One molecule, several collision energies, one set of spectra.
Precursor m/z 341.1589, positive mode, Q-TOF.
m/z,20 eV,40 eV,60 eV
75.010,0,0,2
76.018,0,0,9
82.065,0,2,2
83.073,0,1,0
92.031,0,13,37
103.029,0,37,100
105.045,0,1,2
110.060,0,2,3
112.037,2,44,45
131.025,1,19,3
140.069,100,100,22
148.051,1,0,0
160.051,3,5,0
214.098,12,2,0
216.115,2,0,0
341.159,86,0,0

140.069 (C5H9F3N+) dominates at low energy and 103.029 (C6H3N2+) at high energy.
Which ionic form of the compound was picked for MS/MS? [M+H]+
What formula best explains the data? C16H19F3N4O
Proposed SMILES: CCN(CC1CCN(C(=O)c2ccc(C#N)cn2)C1)CC(F)(F)F
